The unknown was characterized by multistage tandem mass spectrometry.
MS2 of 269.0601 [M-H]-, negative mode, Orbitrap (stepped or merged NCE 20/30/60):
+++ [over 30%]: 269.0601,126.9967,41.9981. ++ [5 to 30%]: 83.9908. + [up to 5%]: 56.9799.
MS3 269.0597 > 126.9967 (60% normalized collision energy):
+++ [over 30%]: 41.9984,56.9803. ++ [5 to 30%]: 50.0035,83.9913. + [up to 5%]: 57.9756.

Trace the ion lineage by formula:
C11H13N2O4S- -(C7H10O3)-> C4H3N2OS-
{"formula": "C11H14N2O4S", "smiles": "O=C(O)C1(CNC(=O)c2cscn2)CCOCC1"}
